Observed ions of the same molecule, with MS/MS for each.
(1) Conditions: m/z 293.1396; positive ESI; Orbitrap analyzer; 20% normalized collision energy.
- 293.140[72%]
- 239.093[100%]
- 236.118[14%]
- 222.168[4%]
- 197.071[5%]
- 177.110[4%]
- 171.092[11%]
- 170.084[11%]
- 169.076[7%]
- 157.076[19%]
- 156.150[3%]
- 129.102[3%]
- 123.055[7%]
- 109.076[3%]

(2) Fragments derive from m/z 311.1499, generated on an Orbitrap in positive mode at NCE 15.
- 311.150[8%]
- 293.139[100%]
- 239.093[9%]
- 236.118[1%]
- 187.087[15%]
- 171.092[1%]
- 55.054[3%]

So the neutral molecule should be 310.1429 from 293.1396 as [M+H-H2O]+, 310.1426 from 311.1499 as [M+H]+.
What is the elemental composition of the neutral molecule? C17H18N4O2
Major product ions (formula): from the [M+H-H2O]+ precursor, 239.093 C13H11N4O+; 171.092 C11H11N2+; 170.084 C11H10N2+; 157.076 C10H9N2+; 123.055 C6H7N2O+
SMILES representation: C1(Cc2noc(Cn3cc(C(O)c4ccccc4)cn3)n2)CC1
